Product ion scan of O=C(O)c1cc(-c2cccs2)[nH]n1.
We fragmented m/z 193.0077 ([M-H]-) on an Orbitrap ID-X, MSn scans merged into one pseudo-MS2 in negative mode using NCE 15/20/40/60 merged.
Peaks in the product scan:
M/Z: 40.019 49.008 56.980 65.014 68.980 75.024 81.975 82.996 94.996 107.991 115.030 120.004 121.012 149.017 193.007
Relative: 31 40 141 134 34 55 33 27 124 85 22 53 52 1000 35
ann: - - - [C3HN2-] - - - [C4H3S-] - - - - - [C7H5N2S-] [C8H5N2O2S-]
